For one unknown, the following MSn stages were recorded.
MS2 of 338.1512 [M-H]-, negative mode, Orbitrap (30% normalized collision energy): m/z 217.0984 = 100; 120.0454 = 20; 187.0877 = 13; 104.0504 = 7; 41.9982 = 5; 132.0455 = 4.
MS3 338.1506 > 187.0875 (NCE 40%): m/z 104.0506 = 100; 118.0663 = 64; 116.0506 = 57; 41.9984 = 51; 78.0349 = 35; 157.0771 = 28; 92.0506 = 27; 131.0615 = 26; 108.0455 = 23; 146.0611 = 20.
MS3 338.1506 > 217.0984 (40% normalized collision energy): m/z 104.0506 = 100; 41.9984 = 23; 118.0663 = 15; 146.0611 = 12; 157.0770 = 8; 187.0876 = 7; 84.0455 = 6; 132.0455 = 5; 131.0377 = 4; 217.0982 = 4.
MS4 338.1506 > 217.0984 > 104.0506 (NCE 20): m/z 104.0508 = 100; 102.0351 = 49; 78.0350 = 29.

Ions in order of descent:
C19H20N3O3- -(C8H9NO2)-> C11H11N2O-
C19H20N3O3- -(C7H7NO)-> C12H13N2O2- -(C5H7NO2)-> C7H6N-
Assigned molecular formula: C19H21N3O3
Deduced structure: O=C(NC(Cc1cccnc1)C(=O)NC1CCOC1)c1ccccc1
